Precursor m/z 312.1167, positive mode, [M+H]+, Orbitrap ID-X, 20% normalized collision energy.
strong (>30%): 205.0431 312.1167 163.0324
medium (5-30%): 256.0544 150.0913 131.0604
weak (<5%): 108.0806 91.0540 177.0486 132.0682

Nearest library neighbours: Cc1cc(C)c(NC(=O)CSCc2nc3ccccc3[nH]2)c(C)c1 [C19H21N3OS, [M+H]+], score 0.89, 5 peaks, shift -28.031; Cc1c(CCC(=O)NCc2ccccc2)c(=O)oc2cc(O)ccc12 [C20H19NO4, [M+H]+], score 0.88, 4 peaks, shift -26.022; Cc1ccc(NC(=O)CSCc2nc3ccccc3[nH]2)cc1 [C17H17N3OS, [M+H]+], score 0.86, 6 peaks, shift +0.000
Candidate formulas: C17H17N3OS (+0.6 ppm), C12H20F2NO4P (-1.2 ppm), C11H20Cl2FN5 (+4.6 ppm); 19 CHNOPSFCl formulas within 5 ppm
What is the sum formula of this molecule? C17H17N3OS
Exercise: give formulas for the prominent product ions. 205.0431 C10H9N2OS+, 163.0324 C8H7N2S+, 150.0913 C9H12NO+, 131.0604 C8H7N2+, 108.0806 C7H10N+
RDBE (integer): 11
Can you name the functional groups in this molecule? amide; thioether; benzene ring; imidazole
Any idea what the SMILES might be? O=C(CSCc1nc2ccccc2[nH]1)NCc1ccccc1
